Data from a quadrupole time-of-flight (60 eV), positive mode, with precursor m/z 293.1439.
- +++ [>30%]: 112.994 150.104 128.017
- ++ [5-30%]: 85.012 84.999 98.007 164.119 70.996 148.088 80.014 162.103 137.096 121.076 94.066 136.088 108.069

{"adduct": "[M+H]+", "formula": "C14H20N4OS", "smiles": "COc1cc(CN(C)c2nc(C)cc(C(C)C)n2)sn1"}
